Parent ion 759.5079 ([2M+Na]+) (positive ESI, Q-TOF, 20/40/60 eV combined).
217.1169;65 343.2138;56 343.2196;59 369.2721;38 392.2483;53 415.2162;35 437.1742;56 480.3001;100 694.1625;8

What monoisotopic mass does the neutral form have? 368.2576
Elemental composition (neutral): C22H32N4O
Calc. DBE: 9
Substructures: urea; benzene ring; piperidine; pyrazole
Molecular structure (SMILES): Cc1cccc(C(NC(=O)N2CCC(Cn3cccn3)CC2)C(C)(C)C)c1
